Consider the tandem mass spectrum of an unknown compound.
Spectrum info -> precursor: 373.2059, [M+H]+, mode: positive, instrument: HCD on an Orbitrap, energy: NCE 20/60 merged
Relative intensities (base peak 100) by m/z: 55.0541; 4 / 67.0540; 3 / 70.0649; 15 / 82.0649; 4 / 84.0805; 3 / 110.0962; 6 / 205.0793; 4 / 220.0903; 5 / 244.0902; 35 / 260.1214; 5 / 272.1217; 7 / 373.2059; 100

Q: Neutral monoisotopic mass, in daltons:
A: 372.1984
Q: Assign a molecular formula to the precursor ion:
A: C20H29N4OS+
Q: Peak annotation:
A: 272.1217 C15H18N3S+, 260.1214 C14H18N3S+, 244.0902 C13H14N3S+, 220.0903 C11H14N3S+, 110.0962 C7H12N+, 82.0649 C5H8N+, 70.0649 C4H8N+, 55.0541 C4H7+
Q: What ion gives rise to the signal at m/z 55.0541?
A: C4H7+
Q: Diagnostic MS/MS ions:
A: 70.0649 = pyrrolinium (proline/pyrrolidine immonium)
Q: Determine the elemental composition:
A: C20H28N4OS
Q: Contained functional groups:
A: tertiary amine, aniline nitrogen, pyrrolidine, thiophene, pyrimidine
Q: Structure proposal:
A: O1CCC(N2CCC(Nc3nc(C)nc4sc5c(c34)CCCC5)C2)CC1
